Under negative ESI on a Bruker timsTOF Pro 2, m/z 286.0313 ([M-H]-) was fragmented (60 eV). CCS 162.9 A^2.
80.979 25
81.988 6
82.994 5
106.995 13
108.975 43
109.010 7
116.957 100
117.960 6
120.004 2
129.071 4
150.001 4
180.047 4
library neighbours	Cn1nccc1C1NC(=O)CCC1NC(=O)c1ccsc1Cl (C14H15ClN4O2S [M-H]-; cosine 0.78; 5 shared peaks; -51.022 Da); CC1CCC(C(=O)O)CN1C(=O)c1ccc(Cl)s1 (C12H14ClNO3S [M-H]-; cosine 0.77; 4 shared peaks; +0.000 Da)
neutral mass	287.0383
formula	C12H14ClNO3S
precursor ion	C12H13ClNO3S-
smiles	CC1CCC(C(=O)O)N(C(=O)c2sccc2Cl)C1
